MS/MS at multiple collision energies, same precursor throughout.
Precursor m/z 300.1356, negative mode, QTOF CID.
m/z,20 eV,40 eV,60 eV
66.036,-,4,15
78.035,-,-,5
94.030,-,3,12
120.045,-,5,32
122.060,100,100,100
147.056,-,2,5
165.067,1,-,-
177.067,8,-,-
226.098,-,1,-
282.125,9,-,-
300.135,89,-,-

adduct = [M-H]-
fragments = 122.060 C7H8NO-, 120.045 C7H6NO-, 94.030 C5H4NO-, 66.036 C4H4N-
formula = C16H19N3O3
smiles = Cc1cc(C)c(C(=O)NCc2noc3c2CCCC3)c(=O)[nH]1
